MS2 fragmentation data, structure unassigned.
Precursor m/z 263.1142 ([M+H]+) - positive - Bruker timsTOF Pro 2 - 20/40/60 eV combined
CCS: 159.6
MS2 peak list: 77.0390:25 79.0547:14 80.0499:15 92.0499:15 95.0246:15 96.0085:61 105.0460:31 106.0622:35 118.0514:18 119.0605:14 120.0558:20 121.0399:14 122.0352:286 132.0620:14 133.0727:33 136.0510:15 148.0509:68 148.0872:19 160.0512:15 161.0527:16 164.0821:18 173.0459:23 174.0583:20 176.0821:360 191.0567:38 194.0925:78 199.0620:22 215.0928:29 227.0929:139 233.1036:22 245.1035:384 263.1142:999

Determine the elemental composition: C12H14N4O3. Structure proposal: O=C(Nc1cc(C2CCCOC2)[nH]n1)c1ccon1. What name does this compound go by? N-[5-(oxan-3-yl)-1H-pyrazol-3-yl]-1,2-oxazole-3-carboxamide.
